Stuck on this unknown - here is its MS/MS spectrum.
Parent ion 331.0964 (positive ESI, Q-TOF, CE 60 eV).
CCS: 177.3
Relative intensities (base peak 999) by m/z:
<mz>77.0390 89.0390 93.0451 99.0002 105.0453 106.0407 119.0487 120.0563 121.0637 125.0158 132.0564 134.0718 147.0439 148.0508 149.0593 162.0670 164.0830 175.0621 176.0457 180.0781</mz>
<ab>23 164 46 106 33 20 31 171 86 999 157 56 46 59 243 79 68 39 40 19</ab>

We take [M+H]+, so the intact neutral weighs 331.0964 - 1.0073 = 330.0891 Da.
Candidate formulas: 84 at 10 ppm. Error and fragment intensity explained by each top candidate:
C9H15ClN10S +0.3 ppm, 100%
C11H12F2N6O4 +1.0 ppm, 100%
C16H15ClN4O2 +2.3 ppm, 100%
No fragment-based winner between C16H15ClN4O2 and C9H15ClN10S; C16H15ClN4O2 is assigned (+2.3 ppm, RDBE 11).
With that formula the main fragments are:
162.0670 C8H8N3O+, loss of C8H8ClNO
148.0508 C7H6N3O+, loss of C9H10ClNO
134.0718 C7H8N3+, loss of C9H8ClNO2
132.0564 C7H6N3+, loss of C9H10ClNO2
125.0158 C7H6Cl+, loss of C9H10N4O2; chlorobenzyl
120.0563 C6H6N3+, loss of C10H10ClNO2
89.0390 C7H5+, loss of C9H11ClN4O2
Matched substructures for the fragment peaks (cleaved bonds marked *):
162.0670 *c1cnc2c(cnn2C)c1OC
134.0718 *c1cnc2c(cnn2C)c1*
132.0564 *c1cnc2c(cnn2C)c1*
125.0158 *Cc1ccccc1Cl
The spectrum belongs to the C16H15ClN4O2 compound COc1c(C(=O)NCc2ccccc2Cl)cnc2c1cnn2C.
